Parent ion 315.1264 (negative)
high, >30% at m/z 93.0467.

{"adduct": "[M-H]-", "formula": "C16H17FN4O2", "rdbe": "10", "groups": "amide, urea, benzene ring, pyridine, aryl fluoride", "smiles": "NC(=O)C(CNC(=O)Nc1ccncc1)Cc1ccc(F)cc1", "instrument": "Bruker timsTOF Pro 2", "collision_energy": "60 eV", "ccs": "186.2"}
